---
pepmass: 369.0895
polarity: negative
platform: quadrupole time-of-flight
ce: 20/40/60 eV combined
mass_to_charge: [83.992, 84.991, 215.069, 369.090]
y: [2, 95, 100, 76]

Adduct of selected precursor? [M-H]-
Q: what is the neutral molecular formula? C17H17F3N2O2S
Structure, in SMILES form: CC(NC(=O)C1(c2cccc(OC(F)(F)F)c2)CCC1)c1nccs1
